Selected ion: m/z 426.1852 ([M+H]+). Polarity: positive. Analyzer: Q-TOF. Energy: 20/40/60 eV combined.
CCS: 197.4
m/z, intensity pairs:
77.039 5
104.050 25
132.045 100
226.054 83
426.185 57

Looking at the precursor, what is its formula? C23H28N3O3S+. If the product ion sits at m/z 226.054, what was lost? C13H16N2. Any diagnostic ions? 77.039 = phenyl. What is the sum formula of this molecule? C23H27N3O3S. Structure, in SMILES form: CCS(=O)(=O)NCc1ccc(C(=O)N2CCC(c3cc4ccccc4[nH]3)CC2)cc1.
